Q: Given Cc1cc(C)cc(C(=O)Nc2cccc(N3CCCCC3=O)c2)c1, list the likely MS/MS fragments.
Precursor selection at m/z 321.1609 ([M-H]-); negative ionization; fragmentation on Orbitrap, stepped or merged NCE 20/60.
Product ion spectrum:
+++ >30%: 321.1609 [C20H21N2O2-]. ++ 5-30%: 159.0555 [C9H7N2O-], 41.9980 [CNO-]. + <5%: 265.1335 [C17H17N2O-], 133.0400 [C7H5N2O-].
